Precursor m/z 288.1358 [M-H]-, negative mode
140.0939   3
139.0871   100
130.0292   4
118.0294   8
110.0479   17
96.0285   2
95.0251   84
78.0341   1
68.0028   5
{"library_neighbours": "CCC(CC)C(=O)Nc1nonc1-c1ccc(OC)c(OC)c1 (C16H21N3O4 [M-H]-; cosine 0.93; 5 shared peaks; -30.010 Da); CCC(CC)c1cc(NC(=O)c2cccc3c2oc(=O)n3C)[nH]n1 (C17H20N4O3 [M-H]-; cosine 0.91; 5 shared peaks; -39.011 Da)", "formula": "C15H19N3O3", "smiles": "CCC(CC)C(=O)Nc1nonc1-c1ccc(OC)cc1", "instrument": "Bruker timsTOF Pro 2", "collision_energy": "60 eV", "ccs": "170.1"}
